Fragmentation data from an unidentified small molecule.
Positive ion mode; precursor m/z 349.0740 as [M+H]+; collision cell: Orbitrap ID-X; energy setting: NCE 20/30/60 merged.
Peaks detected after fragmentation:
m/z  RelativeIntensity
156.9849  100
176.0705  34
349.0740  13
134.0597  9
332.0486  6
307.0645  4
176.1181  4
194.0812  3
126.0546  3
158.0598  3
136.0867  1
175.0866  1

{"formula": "C17H14ClFN2O3", "smiles": "Cc1noc(C)c1-c1ccc(CNC(=O)c2c(F)cccc2Cl)o1"}
